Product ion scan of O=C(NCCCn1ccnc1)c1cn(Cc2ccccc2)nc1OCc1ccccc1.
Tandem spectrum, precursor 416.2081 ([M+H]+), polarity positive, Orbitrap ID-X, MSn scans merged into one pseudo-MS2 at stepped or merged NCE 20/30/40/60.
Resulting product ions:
No.,peak_mz,I
1,65.0385,217
2,91.0541,999
3,123.0187,233
4,201.0658,375
5,256.1080,170
6,258.1237,303
7,348.1701,913
8,416.2079,190
